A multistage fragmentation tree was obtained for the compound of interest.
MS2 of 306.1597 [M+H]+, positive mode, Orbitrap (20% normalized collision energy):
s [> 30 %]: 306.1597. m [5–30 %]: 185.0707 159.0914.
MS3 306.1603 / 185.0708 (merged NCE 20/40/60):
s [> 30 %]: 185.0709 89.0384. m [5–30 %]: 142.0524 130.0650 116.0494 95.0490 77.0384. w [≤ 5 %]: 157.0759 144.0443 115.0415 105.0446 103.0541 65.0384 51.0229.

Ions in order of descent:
C19H20N3O+, minus C8H11N gives C11H9N2O+
1. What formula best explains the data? C19H19N3O
2. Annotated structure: c1cc(C)c(NC(=O)c2cc(C)nn2-c2ccccc2)cc1C
